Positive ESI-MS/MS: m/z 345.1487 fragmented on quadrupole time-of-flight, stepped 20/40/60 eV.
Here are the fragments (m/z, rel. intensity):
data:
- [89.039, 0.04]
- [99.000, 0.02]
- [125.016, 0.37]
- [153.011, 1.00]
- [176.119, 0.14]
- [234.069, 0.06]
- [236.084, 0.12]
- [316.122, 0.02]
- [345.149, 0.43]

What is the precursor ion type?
[M+H]+
What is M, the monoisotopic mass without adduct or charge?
344.1404
What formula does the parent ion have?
C18H22ClN4O+
Neutral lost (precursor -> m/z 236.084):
C5H7N3
Class-specific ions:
125.016 = chlorobenzyl
Deduce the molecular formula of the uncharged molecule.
C18H21ClN4O
What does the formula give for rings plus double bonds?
10
Give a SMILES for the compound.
Cc1cc(C(=O)N2CCC(n3ncc4c3CNC4)CC2)ccc1Cl
